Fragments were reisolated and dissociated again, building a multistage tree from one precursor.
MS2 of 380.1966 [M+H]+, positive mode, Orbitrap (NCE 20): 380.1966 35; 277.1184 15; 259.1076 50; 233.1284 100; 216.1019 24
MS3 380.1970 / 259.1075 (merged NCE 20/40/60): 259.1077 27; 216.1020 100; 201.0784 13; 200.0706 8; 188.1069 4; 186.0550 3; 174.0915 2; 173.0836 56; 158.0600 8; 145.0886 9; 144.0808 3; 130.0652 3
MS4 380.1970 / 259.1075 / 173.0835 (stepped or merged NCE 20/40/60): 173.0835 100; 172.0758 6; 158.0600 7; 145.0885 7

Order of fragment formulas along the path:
C22H26N3O3+, minus C8H11N gives C14H15N2O3+, minus C3H4NO2 gives C11H11NO+
formula	C22H25N3O3
class	Indoles and derivatives
smiles	COc1ccc2c(c1)C1(CCN(C(=O)NCCc3ccccc3)C1)C(=O)N2C
name	5-METHOXY-1-METHYL-2-OXO-N-(2-PHENYLETHYL)-1,2-DIHYDROSPIRO[INDOLE-3,3'-PYRROLIDINE]-1'-CARBOXAMIDE
